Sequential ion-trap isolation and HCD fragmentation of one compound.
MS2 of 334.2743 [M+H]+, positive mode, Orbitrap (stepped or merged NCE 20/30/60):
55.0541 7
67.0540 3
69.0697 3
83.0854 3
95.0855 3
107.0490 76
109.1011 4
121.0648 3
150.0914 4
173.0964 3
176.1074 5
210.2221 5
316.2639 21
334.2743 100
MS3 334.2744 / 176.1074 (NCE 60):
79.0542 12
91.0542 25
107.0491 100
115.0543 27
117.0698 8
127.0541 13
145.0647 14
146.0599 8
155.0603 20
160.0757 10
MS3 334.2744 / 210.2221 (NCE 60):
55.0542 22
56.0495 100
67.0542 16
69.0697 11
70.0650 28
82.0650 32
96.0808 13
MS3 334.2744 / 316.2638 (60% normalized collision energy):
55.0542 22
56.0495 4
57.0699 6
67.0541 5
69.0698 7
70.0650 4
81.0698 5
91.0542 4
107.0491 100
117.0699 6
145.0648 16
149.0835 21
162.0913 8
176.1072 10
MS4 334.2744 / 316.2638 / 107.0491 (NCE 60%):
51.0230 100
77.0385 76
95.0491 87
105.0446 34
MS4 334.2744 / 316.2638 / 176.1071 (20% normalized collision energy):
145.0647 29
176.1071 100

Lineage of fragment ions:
C21H36NO2+, minus C10H22O gives C11H14NO+
C21H36NO2+, minus C7H8O2 gives C14H28N+
C21H36NO2+, minus H2O gives C21H34NO+, minus C14H27N gives C7H7O+
C21H36NO2+, minus H2O gives C21H34NO+, minus C10H20 gives C11H14NO+
Which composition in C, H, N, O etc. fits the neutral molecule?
C21H35NO2
Structure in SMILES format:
CCC(C)CC(C)C=CCCC(O)C(Cc1ccc(O)cc1)NC
Assigned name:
4-[(E)-3-Hydroxy-8,10-dimethyl-2-(methylamino)dodec-6-enyl]phenol
